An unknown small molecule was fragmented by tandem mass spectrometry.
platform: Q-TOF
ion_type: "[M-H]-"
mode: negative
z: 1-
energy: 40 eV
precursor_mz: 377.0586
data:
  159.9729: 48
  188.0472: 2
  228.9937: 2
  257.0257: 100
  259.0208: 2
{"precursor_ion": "C17H15Cl2N4O2-", "fragments": "257.0257 C11H11Cl2N2O-, 159.9729 C6H4Cl2N-", "formula": "C17H16Cl2N4O2", "smiles": "C1CC(C(=O)Nc2cc(Cl)cc(Cl)c2)N(C(=O)Nc2ccncc2)C1"}
